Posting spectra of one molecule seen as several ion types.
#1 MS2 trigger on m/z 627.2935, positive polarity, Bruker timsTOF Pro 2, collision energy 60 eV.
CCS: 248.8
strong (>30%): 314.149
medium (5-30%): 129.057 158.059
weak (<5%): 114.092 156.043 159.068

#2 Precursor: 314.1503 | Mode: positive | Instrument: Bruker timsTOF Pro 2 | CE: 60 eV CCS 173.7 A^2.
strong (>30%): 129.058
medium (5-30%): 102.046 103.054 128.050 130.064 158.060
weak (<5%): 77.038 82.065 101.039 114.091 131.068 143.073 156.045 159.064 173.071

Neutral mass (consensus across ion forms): 313.1431 from 627.2935 as [2M+H]+; 313.1430 from 314.1503 as [M+H]+
Which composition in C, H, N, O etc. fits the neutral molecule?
C17H19N3O3
Annotated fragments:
from the [M+H]+ precursor, 158.060 C10H8NO+; 129.058 C9H7N+; 128.050 C9H6N+
What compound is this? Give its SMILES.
COCC1(C(N)=O)CCCN1C(=O)c1cccc2cnccc12
